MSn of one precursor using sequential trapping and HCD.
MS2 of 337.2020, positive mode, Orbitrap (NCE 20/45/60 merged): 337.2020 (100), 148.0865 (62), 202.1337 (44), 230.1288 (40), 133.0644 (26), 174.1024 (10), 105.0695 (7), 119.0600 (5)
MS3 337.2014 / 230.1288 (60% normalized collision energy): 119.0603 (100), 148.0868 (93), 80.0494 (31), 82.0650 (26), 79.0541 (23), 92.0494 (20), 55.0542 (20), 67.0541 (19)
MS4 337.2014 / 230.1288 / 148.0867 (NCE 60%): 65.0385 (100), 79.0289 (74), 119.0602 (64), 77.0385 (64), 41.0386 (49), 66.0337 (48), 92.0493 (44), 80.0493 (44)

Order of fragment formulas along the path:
C20H25N4O+, minus C7H9N gives C13H16N3O+, minus C5H6O gives C8H10N3+
{"adduct": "[M+H]+", "formula": "C20H24N4O", "smiles": "Cc1cccc(NC(=O)C2CCN(c3ccc(C4CC4)nn3)CC2)c1"}
